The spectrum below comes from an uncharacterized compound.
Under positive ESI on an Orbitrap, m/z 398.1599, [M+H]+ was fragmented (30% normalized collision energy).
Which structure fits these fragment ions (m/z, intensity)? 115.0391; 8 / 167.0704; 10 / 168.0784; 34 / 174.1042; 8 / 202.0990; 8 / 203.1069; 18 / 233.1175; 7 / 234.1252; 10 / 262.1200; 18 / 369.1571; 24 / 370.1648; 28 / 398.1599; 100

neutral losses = CO (carbon monoxide) to 370.1648
formula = C22H23NO6
name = Aureothin
smiles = COc1oc(C2CC(=CC(C)=Cc3ccc([N+](=O)[O-])cc3)CO2)c(C)c(=O)c1C
main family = Streptomycetaceae
